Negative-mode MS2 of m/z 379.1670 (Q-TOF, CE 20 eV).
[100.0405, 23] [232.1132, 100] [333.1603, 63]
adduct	[M+HCOO]-
neutral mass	334.1681
formula	C21H22N2O2
precursor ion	C22H23N2O4-
fragments	333.1603 C21H21N2O2-, 232.1132 C17H14N-, 100.0405 C4H6NO2-
neutral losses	CH2O2 (formic acid from the adduct) to 333.1603
smiles	c1cccc2nc(C)c(CC(=O)NC(C)CO)c(-c3ccccc3)c12
